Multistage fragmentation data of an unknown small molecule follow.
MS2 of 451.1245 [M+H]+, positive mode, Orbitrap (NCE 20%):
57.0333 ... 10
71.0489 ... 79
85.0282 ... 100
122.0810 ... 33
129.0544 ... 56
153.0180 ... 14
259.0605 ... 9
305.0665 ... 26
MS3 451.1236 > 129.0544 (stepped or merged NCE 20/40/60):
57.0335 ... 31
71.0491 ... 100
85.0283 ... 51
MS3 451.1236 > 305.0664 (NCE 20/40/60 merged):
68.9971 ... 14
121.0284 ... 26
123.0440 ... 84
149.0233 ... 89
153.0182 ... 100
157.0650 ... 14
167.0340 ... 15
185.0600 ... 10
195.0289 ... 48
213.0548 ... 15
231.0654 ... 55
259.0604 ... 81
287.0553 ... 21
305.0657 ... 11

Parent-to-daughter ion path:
C21H23O11+ -(C15H14O8)-> C6H9O3+
C21H23O11+ -(C6H10O4)-> C15H13O7+
1. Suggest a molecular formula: C21H22O11
2. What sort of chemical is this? Phenylpropanoids and polyketides > Flavonoids > Flavonoid glycosides
3. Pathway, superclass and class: Shikimates and Phenylpropanoids / Flavonoids
4. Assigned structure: CC1OC(OC2C(=O)c3c(O)cc(O)cc3OC2c2ccc(O)c(O)c2)C(O)C(O)C1O
5. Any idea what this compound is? Astilbin
